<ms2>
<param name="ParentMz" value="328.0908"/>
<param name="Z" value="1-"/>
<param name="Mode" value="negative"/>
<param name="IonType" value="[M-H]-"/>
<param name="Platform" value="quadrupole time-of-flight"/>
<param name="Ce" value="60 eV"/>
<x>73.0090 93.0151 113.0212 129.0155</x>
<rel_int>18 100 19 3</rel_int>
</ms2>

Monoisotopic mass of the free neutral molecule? 329.0976
Precursor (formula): C17H12F2N3O2-
Top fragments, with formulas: 129.0155 C6H3F2O-; 113.0212 C6H3F2-; 93.0151 C6H2F-
Formula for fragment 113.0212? C6H3F2-
What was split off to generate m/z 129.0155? C11H9N3O
Anyone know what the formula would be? C17H13F2N3O2
IHD? 12
Structural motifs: amide; methoxy; benzene ring; pyrazole; aryl fluoride
Structure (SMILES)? c1cc(F)c(C(=O)Nc2cnn(-c3ccccc3)c2)c(OC)c1F
